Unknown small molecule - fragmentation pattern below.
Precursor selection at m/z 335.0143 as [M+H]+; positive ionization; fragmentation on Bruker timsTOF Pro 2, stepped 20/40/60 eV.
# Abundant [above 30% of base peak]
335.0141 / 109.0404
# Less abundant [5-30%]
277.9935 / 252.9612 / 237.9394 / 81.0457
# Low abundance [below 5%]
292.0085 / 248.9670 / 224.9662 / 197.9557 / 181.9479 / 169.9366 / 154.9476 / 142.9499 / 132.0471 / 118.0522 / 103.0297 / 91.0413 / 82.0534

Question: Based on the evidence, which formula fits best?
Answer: C13H11BrN4O2
Question: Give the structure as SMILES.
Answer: COc1ccc(Br)cc1-c1noc(-c2ccnn2C)n1
